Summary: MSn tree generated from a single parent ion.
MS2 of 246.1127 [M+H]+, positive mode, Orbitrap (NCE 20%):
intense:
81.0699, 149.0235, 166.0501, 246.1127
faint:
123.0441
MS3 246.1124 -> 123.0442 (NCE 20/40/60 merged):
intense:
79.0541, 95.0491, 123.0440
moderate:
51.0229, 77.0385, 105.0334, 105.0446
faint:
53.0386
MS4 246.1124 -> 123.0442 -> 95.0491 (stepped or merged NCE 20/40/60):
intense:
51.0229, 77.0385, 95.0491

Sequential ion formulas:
C14H16NO3+ -(C7H9NO)-> C7H7O2+ -(CO)-> C6H7O+
Which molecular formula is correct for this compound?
C14H15NO3
Assigned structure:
O=C(O)c1cccc(C(=O)NC2CC=CCC2)c1
Which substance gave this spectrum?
3-[(cyclohex-3-en-1-yl)carbamoyl]benzoic acid
